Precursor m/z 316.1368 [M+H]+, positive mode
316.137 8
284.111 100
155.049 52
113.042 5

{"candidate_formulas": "C16H15F2N5 (-0.1 ppm), C12H20F3NO5 (+0.5 ppm), C18H21NO2S (+0.7 ppm), C13H16F3N5O (-3.7 ppm), C13H21F4NOS (+4.8 ppm); 18 CHNOPSFCl formulas within 5 ppm", "formula": "C18H21NO2S", "precursor_ion": "C18H22NO2S+", "neutral_losses": "CH4O (methanol) to 284.111", "smiles": "COC1(CNC(=O)c2cccc3ccccc23)CCSCC1", "instrument": "Orbitrap ID-X", "collision_energy": "NCE 15"}
